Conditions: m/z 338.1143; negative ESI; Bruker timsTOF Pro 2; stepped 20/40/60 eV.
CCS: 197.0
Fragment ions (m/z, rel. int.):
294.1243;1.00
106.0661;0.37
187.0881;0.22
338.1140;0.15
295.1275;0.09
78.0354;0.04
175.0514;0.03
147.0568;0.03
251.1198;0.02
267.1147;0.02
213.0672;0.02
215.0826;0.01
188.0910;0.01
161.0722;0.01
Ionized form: [M-H]-. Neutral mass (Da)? 339.1219. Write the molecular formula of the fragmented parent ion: C18H16N3O4-. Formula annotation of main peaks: 294.1243 C17H16N3O2-, 187.0881 C11H11N2O-, 106.0661 C7H8N-. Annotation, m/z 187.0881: C11H11N2O-. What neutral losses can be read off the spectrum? CO2 (carbon dioxide) to 294.1243. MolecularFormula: C18H17N3O4. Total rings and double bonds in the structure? 12. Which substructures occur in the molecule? carboxylic acid, amide, lactam, benzene ring, pyridine. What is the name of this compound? 5-{[1-(4-methylphenyl)-2-oxopyrrolidin-3-yl]carbamoyl}pyridine-2-carboxylic acid. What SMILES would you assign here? Cc1ccc(N2CCC(NC(=O)c3ccc(C(=O)O)nc3)C2=O)cc1.
